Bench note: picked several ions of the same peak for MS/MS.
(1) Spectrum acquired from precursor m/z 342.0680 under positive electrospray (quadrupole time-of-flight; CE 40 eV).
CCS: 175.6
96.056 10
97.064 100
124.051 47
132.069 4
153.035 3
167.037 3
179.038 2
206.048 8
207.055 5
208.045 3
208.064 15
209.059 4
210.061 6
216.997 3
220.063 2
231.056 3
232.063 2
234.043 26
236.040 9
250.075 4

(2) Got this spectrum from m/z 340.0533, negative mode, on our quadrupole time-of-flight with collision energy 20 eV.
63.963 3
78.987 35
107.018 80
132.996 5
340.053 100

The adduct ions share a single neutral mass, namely 341.0607 from 342.0680 as [M+H]+, 341.0606 from 340.0533 as [M-H]-.
- Which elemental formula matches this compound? C14H16ClN3O3S
- Exercise: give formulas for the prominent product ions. from the [M+H]+ precursor, 234.043 C11H9ClN3O+, 208.064 C10H11ClN3+, 206.048 C10H9ClN3+, 124.051 C5H6N3O+, 96.056 C4H6N3+
- Predicted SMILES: CCS(=O)(=O)CC(=O)Nc1cc(C)nn1-c1cccc(Cl)c1
- Title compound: N-[1-(3-chlorophenyl)-3-methyl-1H-pyrazol-5-yl]-2-(ethanesulfonyl)acetamide
